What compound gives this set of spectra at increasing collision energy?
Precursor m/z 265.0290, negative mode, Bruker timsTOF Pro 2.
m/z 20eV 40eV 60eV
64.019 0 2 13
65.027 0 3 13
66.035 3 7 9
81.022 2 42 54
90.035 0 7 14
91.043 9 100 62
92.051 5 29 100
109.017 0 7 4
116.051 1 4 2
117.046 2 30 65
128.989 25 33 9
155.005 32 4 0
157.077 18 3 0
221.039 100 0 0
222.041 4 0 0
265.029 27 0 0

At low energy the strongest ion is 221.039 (C10H9N2O2S-), but at high energy 92.051 (C6H6N-) outgrows it.
So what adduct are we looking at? [M-H]-. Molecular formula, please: C11H10N2O4S. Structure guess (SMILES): O=C(O)c1cc(S(=O)(=O)Nc2ccccc2)c[nH]1. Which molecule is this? 4-(phenylsulfamoyl)-1H-pyrrole-2-carboxylic acid.
